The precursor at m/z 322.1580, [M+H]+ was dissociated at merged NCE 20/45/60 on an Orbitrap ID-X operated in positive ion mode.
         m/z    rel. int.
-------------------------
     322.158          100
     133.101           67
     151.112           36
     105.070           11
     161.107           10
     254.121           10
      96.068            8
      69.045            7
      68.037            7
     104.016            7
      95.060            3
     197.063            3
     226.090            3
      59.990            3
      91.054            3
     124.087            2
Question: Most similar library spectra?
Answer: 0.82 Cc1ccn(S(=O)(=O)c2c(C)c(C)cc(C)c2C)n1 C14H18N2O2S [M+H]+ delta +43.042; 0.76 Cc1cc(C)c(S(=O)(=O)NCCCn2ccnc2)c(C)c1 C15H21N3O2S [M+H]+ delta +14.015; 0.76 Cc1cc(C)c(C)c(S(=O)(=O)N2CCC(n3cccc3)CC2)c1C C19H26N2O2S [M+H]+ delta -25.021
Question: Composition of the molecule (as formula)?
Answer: C16H23N3O2S
Question: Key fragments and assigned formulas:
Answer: 254.121 C13H20NO2S+; 133.101 C10H13+; 96.068 C5H8N2+
Question: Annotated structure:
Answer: Cc1cc(C)c(C)c(S(=O)(=O)NCCCn2ccnc2)c1C
